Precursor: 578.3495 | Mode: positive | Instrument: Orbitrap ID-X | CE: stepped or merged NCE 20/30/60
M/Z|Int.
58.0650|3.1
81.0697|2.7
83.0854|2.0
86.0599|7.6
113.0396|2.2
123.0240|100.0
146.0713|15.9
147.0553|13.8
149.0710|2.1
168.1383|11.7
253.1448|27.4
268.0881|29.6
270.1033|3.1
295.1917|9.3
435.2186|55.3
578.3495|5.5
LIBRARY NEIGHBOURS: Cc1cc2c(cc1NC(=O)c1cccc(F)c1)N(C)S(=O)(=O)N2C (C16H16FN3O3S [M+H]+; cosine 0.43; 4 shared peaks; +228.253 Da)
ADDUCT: [M+H]+
FORMULA: C33H44FN5O3
FRAGMENTS: 435.2186 C25H28FN4O2+; 268.0881 C15H11FN3O+; 123.0240 C7H4FO+
NAME: Belizatinib
SMILES: CC(C)NC(=O)C1CCC(n2c(NC(=O)c3ccc(F)cc3)nc3ccc(CN4CCC(C(C)(C)O)CC4)cc32)CC1
